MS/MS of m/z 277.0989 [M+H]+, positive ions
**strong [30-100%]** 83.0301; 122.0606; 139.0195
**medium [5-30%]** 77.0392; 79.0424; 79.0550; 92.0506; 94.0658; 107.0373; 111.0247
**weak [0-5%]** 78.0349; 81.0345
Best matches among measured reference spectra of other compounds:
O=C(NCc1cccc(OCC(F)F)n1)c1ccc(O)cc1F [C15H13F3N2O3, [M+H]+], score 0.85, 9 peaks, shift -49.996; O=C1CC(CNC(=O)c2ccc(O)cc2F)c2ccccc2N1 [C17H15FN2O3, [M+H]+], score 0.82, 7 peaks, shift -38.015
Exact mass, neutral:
276.0910
Possible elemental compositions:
C7H19ClFN4O2P (-0.7 ppm), C14H13FN2O3 (+2.2 ppm), C6H18ClFN6OS (-6.9 ppm); 37 CHNOPSFCl formulas within 10 ppm
Candidate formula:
C14H13FN2O3
Fragment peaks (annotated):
139.0195 C7H4FO2+, 122.0606 C7H8NO+, 111.0247 C6H4FO+, 83.0301 C5H4F+
RDBE:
9
Q: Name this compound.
2-fluoro-6-hydroxy-N-[(6-methoxypyridin-2-yl)methyl]benzamide
Elucidated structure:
c1(OC)cccc(CNC(=O)c2c(O)cccc2F)n1
Instrument:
Bruker timsTOF Pro 2
Which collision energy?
60 eV
Collision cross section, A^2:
159.0
